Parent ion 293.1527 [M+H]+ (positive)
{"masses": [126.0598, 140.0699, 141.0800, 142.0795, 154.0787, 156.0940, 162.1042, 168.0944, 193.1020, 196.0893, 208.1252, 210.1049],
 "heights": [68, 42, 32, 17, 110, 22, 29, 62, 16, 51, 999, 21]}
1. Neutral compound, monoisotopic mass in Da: 292.1448
2. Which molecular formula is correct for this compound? C13H17FN6O
3. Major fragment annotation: 208.1252 C11H15FN3+, 196.0893 C9H11FN3O+, 168.0944 C8H11FN3+, 154.0787 C7H9FN3+, 140.0699 C5H8N4O+, 126.0598 C6H7FN2+
4. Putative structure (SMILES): CCc1ncnc(N2CCC(O)(Cn3ccnn3)C2)c1F
5. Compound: 1-(6-ethyl-5-fluoropyrimidin-4-yl)-3-[(1H-1,2,3-triazol-1-yl)methyl]pyrrolidin-3-ol
6. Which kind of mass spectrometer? Bruker timsTOF Pro 2
7. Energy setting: 40 eV
8. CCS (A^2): 162.9
